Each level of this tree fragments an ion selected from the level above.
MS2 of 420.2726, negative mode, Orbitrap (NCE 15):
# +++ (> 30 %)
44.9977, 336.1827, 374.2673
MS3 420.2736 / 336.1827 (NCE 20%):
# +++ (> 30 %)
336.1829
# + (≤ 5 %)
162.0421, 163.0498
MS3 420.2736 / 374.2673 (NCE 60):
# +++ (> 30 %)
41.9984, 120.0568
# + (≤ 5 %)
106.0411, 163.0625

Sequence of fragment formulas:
C20H34N7O3-, minus CH2O2 gives C19H32N7O-
Which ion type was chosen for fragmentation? [M+HCOO]-. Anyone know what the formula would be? C19H33N7O. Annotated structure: CC(C)N1CCN(C2CCN(C(=O)NC3CCc4ncnn4C3)CC2)CC1.
